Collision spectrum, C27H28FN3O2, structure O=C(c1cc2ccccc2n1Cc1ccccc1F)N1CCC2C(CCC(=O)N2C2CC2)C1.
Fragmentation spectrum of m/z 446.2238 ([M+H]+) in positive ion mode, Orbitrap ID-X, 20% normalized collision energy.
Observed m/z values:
109.0450 : 2 <C7H6F+>;
152.1069 : 6 <C9H14NO+>;
195.1491 : 2 <C11H19N2O+>;
221.1284 : 16 <C12H17N2O2+>;
238.1023 : 2;
252.0817 : 100 <C16H11FNO+>;
292.1131 : 10 <C19H15FNO+>;
446.2225 : 3 <C27H29FN3O2+>
